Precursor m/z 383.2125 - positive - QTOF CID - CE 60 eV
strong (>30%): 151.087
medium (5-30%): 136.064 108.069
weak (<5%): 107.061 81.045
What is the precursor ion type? [M+H]+. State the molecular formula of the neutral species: C18H30N4O3S. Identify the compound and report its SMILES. CC(C)c1cc(C(=O)N2CCCC(S(=O)(=O)NC3CCCC3)C2)nn1C. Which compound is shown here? N-cyclopentyl-1-[1-methyl-5-(propan-2-yl)-1H-pyrazole-3-carbonyl]piperidine-3-sulfonamide.
